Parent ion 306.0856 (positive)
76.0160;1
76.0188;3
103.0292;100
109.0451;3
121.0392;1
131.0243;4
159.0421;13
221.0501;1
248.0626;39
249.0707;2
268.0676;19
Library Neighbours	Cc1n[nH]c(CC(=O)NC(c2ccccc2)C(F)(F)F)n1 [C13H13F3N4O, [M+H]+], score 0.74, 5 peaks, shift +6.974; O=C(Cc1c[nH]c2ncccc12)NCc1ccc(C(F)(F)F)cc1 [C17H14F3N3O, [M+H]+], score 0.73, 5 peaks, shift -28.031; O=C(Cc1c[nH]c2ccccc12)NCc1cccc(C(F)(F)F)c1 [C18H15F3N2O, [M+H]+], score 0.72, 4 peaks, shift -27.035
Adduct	[M+H]+
Formula	C15H10F3N3O
Fragments	268.0676 C15H8F2N3+; 159.0421 C8H6F3+; 131.0243 C7H3N2O+; 103.0292 C6H3N2+
Rdbe	11
Smiles	Cc1c(NC(=O)c2ccc(C#N)cn2)cccc1C(F)(F)F
Name	5-cyano-N-[2-methyl-3-(trifluoromethyl)phenyl]pyridine-2-carboxamide
Instrument	Bruker timsTOF Pro 2
Collision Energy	40 eV
Ccs	169.4
